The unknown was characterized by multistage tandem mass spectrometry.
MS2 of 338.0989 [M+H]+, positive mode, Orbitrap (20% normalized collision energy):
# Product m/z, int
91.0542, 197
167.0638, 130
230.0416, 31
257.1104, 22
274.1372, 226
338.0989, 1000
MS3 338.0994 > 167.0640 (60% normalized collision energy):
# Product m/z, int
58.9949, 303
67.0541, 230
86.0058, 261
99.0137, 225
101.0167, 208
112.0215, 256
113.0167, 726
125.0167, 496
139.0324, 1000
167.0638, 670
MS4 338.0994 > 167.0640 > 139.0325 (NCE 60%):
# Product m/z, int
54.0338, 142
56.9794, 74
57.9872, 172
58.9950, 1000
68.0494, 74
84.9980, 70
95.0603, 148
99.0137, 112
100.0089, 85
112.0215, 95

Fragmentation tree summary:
C15H20N3O2S2+ -(C7H9NO2S)-> C8H11N2S+ -(C2H4)-> C6H7N2S+
formula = C15H19N3O2S2
smiles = O=S(=O)(Cc1ccccc1)NCC1CCCN1c1nccs1
